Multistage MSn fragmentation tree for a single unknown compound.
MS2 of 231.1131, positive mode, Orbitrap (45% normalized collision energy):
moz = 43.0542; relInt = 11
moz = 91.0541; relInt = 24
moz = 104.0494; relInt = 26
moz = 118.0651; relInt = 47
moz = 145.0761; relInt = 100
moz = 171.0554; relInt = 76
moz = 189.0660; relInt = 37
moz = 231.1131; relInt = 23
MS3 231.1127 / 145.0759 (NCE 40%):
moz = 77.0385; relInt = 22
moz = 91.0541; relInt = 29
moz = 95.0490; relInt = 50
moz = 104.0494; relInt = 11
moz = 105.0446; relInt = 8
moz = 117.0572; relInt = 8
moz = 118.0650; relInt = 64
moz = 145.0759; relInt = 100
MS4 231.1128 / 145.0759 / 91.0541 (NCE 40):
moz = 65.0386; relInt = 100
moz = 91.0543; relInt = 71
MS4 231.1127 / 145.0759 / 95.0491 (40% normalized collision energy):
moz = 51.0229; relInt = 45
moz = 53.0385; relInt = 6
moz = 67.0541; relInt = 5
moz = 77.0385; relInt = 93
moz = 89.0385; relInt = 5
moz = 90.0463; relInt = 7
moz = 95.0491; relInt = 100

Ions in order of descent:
C13H15N2O2+, minus C4H6O2 gives C9H9N2+, minus C2H2N2 gives C7H7+
How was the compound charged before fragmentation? [M+H]+. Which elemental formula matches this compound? C13H14N2O2. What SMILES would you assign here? CC(C)c1c(C(=O)O)cnn1-c1ccccc1.
